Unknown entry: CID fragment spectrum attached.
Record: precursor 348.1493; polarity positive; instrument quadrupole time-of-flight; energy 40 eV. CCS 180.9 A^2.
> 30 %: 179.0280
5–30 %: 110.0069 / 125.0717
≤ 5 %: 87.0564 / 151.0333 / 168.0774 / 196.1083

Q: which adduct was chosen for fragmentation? [M+H]+. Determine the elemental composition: C16H21N5O2S. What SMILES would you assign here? Cc1nn(C)c2sc(C(=O)N3CCC(N4CCNC4=O)CC3)cc12.
